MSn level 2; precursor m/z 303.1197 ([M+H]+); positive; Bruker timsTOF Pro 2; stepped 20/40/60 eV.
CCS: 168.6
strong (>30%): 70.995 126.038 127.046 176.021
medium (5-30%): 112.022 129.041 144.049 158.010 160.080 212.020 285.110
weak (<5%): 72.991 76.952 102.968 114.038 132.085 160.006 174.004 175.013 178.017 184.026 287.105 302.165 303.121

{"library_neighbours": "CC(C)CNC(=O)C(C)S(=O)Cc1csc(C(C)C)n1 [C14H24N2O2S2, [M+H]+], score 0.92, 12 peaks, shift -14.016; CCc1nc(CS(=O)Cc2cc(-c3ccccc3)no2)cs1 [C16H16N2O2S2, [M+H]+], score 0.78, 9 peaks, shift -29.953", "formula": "C13H22N2O2S2", "smiles": "CCc1nc(CS(=O)C(C)C(=O)NCC(C)C)cs1"}
